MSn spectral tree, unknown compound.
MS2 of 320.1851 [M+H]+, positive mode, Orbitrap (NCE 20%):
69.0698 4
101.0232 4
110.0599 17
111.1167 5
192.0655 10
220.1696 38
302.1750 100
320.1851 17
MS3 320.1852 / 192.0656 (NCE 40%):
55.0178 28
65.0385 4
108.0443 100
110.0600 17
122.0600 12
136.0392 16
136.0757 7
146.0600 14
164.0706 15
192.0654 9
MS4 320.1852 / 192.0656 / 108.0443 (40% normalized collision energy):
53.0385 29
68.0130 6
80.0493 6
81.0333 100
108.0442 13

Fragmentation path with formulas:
C18H26NO4+, minus C8H16O gives C10H10NO3+, minus C4H4O2 gives C6H6NO+
Question: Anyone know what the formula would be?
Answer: C18H25NO4
Question: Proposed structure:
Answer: O=C(O)CCC(=O)Nc1ccc(OCCC2CCCCC2)cc1
